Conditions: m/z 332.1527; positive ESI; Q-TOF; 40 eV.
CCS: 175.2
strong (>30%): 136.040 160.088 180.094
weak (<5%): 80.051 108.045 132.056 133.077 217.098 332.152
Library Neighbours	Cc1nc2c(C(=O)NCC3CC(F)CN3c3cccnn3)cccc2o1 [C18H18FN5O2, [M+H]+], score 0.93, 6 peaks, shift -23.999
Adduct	[M+H]+
Formula	C16H18FN5O2
Fragments	180.094 C9H11FN3+; 136.040 C7H6NO2+
Rdbe	10
Smiles	Cn1cccc(C(=O)NCC2CC(F)CN2c2cccnn2)c1=O
